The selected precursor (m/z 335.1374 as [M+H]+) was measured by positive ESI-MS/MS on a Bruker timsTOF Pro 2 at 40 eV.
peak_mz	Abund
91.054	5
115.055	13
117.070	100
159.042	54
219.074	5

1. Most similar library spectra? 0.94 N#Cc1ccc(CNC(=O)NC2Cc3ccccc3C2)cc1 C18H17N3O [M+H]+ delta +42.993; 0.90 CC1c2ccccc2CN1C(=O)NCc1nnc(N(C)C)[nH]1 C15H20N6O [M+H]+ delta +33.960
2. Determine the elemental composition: C18H17F3N2O
3. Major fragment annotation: 219.074 C9H10F3N2O+, 159.042 C8H6F3+, 117.070 C9H9+, 115.055 C9H7+, 91.054 C7H7+
4. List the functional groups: urea; benzene ring; trifluoromethyl
5. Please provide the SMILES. O=C(NCc1ccc(C(F)(F)F)cc1)NC1CCc2ccccc21
